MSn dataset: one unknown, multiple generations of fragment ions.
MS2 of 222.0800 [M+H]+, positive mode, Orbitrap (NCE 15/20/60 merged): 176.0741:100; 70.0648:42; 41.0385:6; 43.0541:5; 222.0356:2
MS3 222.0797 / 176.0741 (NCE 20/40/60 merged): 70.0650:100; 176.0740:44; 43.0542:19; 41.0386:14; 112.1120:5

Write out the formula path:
C8H16NO4S+, minus CH2O2 gives C7H14NO2S+
Formula	C8H15NO4S
Smiles	CCCS(=O)(=O)N1CCCC1C(=O)O
